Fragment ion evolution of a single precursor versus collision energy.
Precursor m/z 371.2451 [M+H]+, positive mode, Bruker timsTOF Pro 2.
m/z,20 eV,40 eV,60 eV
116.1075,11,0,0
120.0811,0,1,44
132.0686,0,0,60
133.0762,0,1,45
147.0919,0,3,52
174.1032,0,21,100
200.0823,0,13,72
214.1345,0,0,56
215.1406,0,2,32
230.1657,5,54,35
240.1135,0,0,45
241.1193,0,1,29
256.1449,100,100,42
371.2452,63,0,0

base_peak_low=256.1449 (C15H18N3O+); base_peak_high=174.1032 (C10H12N3+)
- Major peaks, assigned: 256.1449 C15H18N3O+, 240.1135 C14H14N3O+, 230.1657 C14H20N3+, 214.1345 C13H16N3+, 200.0823 C11H10N3O+, 174.1032 C10H12N3+, 116.1075 C6H14NO+
- What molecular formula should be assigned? C21H30N4O2
- Please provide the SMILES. Cc1ccccc1-n1nc(C(C)(C)C)cc1NC(=O)NCC1CCC(O)C1
- Compound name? 3-[3-tert-butyl-1-(2-methylphenyl)-1H-pyrazol-5-yl]-1-[(3-hydroxycyclopentyl)methyl]urea
